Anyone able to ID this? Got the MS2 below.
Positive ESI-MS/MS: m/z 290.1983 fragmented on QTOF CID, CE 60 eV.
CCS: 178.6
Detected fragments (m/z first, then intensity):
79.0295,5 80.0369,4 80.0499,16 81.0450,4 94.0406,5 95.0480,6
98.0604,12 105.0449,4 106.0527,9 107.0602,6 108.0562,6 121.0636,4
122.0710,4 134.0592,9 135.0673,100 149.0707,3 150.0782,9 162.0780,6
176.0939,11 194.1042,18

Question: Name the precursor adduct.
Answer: [M+H]+
Question: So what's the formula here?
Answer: C15H23N5O
Question: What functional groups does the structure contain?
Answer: aniline nitrogen
Question: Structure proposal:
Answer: Cc1nnc2ccc(NCCOC3CCCCCC3)nn12
